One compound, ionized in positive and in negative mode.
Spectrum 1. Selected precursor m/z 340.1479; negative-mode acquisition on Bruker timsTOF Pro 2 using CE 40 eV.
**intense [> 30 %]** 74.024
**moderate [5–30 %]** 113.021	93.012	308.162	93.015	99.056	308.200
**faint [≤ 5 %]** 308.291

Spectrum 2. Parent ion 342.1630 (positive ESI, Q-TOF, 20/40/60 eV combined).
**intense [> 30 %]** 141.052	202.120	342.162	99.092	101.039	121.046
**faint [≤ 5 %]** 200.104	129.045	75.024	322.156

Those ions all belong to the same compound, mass 341.1552 from 340.1479 as [M-H]-; 341.1557 from 342.1630 as [M+H]+.
{"formula": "C16H21F2N3O3", "fragments": "from the [M-H]- precursor, 113.021 C6H3F2-, 99.056 C4H7N2O-, 93.015 C6H2F-, 74.024 C2H4NO2-", "smiles": "CC(c1ccc(F)cc1F)N1CCN(CC(=O)NCC(=O)O)CC1"}
